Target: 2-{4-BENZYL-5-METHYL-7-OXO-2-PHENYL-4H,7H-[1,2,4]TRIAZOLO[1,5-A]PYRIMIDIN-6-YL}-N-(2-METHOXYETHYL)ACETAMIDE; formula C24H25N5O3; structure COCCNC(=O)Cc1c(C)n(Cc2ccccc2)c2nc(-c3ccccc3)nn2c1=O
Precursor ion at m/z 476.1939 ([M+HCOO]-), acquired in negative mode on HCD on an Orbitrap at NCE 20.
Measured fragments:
HIGH (>30%):
249.115 430.190 [C24H24N5O3-]
MID (5-30%):
44.998 339.136
